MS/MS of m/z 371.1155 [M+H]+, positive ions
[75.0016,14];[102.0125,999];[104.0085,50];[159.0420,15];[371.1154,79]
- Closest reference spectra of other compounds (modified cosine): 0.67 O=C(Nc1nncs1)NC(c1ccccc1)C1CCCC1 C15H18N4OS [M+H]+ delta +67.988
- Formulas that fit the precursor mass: C16H17F3N4OS (+1.9 ppm), C16H20F2N4S2 (-4.1 ppm), C14H17F2N6O2P (-9.8 ppm); 127 CHNOPSFCl formulas within 10 ppm
- Which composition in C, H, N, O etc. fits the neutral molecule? C16H17F3N4OS
- Identify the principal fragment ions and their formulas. 102.0125 C2H4N3S+
- Which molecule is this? 1-(1,3,4-thiadiazol-2-yl)-3-({1-[3-(trifluoromethyl)phenyl]cyclopentyl}methyl)urea
- Propose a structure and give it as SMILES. O=C(NCC1(c2cccc(C(F)(F)F)c2)CCCC1)Nc1nncs1
- Instrument: Bruker timsTOF Pro 2
- Energy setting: stepped 20/40/60 eV
- Collision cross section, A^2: 175.3
